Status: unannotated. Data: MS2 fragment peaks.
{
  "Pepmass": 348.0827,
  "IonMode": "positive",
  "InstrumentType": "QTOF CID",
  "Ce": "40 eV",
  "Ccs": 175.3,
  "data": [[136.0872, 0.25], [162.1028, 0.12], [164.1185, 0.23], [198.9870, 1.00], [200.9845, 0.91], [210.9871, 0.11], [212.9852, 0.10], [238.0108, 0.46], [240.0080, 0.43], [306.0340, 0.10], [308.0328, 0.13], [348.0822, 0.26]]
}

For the [M+H]+ case the neutral comes to 348.0827 - 1.0073 = 347.0754 Da.
The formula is C15H18BrN5 (+2.5 ppm, RDBE 9).
Sub-formulas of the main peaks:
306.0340 C12H13BrN5+, loss of C3H6
238.0108 C10H11BrN2+, loss of C5H8N3
210.9871 C8H8BrN2+, loss of C7H11N3
198.9870 C7H8BrN2+, loss of C8H11N3
164.1185 C9H14N3+, loss of C6H5BrN2
162.1028 C9H12N3+, loss of C6H7BrN2
136.0872 C7H10N3+, loss of C8H9BrN2
Fragment-to-structure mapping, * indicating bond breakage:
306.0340 *n1cnnc1C1CCCN(c2cncc(Br)c2)C1
238.0108 *C1CCCN(c2cncc(Br)c2)C1
Answer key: 3-bromo-5-[3-(4-cyclopropyl-4H-1,2,4-triazol-3-yl)piperidin-1-yl]pyridine (C15H18BrN5); SMILES n1cn(C2CC2)c(C2CCCN(c3cncc(Br)c3)C2)n1
